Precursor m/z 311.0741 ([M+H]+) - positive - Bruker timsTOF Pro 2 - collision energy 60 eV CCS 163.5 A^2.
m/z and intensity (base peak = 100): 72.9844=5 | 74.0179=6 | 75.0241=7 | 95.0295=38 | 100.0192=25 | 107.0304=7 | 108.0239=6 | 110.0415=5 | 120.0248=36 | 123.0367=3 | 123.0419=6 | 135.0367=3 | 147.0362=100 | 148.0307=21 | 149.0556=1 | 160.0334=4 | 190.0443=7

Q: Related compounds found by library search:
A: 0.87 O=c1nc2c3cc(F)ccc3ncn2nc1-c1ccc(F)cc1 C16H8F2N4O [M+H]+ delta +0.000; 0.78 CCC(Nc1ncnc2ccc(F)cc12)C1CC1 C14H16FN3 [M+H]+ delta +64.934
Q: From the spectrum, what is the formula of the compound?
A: C16H8F2N4O
Q: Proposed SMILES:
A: O=c1nc2c3ccc(F)cc3ncn2nc1-c1ccc(F)cc1
